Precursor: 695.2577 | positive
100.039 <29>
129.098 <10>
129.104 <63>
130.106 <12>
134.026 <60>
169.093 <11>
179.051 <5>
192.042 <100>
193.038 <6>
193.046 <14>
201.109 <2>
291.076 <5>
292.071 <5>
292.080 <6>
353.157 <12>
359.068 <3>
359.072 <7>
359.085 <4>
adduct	[2M+H]+
neutral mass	347.1257
formula	C15H17F4N3O2
fragments	192.042 C8H6F4N+; 129.104 C6H13N2O+; 100.039 C4H6NO2+
groups	amide, aniline nitrogen, benzene ring, trifluoromethyl, aryl fluoride
smiles	CN(CC(=O)NC1CC1)C(=O)CNc1ccc(F)c(C(F)(F)F)c1
instrument	Bruker timsTOF Pro 2
collision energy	60 eV
ccs	243.2
